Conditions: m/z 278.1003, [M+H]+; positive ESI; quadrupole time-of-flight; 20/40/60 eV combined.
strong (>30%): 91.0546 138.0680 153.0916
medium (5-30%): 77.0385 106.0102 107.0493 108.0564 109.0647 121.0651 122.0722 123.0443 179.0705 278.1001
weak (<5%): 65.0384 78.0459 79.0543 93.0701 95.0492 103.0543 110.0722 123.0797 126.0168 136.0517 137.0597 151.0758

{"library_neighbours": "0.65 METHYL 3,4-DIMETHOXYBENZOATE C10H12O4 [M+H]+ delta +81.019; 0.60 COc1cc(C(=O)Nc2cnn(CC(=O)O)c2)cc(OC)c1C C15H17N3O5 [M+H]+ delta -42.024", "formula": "C12H14F3NO3", "smiles": "COc1cc(C(=O)NCC(F)(F)F)cc(OC)c1C", "name": "3,5-dimethoxy-4-methyl-N-(2,2,2-trifluoroethyl)benzamide"}
